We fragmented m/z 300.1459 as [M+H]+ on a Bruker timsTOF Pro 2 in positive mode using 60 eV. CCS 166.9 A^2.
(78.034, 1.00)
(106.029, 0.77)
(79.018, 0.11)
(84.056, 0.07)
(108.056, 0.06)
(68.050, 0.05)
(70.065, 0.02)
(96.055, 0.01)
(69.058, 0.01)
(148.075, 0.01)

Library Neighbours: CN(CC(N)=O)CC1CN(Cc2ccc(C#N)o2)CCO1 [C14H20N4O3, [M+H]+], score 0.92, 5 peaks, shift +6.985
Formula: C15H17N5O2
Fragments: 108.056 C5H6N3+; 106.029 C6H4NO+; 84.056 C3H6N3+; 79.018 C5H3O+; 78.034 C5H4N+
Smiles: O=C(C)Nc1ccn(C2CCN(Cc3ccc(C#N)o3)C2)n1
Name: N-(1-{1-[(5-cyanofuran-2-yl)methyl]pyrrolidin-3-yl}-1H-pyrazol-3-yl)acetamide
